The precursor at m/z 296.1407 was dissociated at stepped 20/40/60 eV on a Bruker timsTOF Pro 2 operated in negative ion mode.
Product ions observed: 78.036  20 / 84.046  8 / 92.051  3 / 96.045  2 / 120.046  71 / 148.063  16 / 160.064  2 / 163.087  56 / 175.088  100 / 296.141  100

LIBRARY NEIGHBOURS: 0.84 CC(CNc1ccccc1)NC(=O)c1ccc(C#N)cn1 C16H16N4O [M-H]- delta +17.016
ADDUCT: [M-H]-
NEUTRAL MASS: 297.1477
FORMULA: C17H19N3O2
FRAGMENTS: 175.088 C10H11N2O-; 163.087 C9H11N2O-; 120.046 C7H6NO-
GROUPS: amide, benzene ring, pyridine
SMILES: C(=O)(NCCC(=O)NC(C)c1ccncc1)c1ccccc1
